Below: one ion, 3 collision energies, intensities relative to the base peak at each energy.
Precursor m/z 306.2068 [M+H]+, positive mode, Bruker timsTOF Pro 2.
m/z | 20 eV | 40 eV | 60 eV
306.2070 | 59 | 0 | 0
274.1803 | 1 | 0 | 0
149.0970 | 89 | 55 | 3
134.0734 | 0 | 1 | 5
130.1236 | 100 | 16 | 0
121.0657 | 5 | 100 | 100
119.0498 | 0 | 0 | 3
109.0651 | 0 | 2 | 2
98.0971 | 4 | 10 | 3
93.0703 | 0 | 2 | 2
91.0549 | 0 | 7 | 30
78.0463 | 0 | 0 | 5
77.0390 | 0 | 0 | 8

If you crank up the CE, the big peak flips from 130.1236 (C7H16NO+) to 121.0657 (C8H9O+).
Assigned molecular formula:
C18H27NO3
Molecular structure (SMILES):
CCC(C(=O)N1CCCC(COC)C1)c1ccc(OC)cc1
